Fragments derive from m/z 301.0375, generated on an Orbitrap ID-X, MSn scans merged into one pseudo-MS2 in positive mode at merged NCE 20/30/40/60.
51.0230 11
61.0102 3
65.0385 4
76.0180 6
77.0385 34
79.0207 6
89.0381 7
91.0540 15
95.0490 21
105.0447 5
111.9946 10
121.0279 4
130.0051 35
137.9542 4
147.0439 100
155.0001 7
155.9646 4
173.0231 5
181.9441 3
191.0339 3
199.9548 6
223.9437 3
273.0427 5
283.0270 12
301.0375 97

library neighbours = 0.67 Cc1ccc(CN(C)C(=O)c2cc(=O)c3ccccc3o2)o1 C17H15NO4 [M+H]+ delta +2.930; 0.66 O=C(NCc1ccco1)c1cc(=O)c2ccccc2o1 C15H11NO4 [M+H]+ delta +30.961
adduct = [M+H]+
formula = C15H9ClN2O3
fragments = 283.0270 C15H8ClN2O2+; 173.0231 C10H5O3+; 155.0001 C6H4ClN2O+; 147.0439 C9H7O2+; 111.9946 C5H3ClN+; 105.0447 C6H5N2+; 77.0385 C6H5+; 76.0180 C5H2N+
rdbe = 12
smiles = O=C(Nc1ccc(Cl)cn1)c1cc(=O)c2ccccc2o1
